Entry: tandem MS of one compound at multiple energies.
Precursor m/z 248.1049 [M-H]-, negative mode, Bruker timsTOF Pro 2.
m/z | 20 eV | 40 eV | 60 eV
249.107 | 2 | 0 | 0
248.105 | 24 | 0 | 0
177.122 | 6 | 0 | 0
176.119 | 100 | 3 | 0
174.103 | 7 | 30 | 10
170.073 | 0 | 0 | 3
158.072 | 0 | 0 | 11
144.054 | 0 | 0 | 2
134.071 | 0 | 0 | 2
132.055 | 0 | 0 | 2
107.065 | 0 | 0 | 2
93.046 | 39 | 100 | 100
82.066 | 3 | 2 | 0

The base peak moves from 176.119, C10H14N3-, at the lowest energy to 93.046, C5H5N2-, at the highest.
Question: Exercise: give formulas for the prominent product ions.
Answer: 176.119 C10H14N3-, 174.103 C10H12N3-, 158.072 C9H8N3-, 93.046 C5H5N2-
Question: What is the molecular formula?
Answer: C12H15N3O3
Question: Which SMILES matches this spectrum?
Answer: Cc1nccc(C(=O)N2CCCCC2C(=O)O)n1
